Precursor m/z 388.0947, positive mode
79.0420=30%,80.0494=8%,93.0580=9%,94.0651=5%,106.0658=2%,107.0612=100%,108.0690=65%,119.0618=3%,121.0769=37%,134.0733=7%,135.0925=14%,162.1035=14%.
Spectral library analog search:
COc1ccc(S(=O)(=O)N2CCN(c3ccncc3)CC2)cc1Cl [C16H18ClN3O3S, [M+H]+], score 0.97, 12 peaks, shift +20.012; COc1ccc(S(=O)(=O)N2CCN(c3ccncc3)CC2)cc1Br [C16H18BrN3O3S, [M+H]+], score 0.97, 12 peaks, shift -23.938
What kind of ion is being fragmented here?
[M+H]+
Candidate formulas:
C10H22Cl2F3N5OS (0.0 ppm), C13H17F4N3O4S (-0.4 ppm), C16H16F3N3O3S (+2.5 ppm), C10H19ClFN7O4S (-4.5 ppm); 161 CHNOPSFCl formulas within 10 ppm
Proposed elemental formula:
C16H16F3N3O3S
Give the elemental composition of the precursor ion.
C16H17F3N3O3S+
Structure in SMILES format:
c1cc(OC(F)(F)F)ccc1S(=O)(=O)N1CCN(c2ccncc2)CC1
MS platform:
Bruker timsTOF Pro 2
Which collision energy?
60 eV
CCS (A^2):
187.9
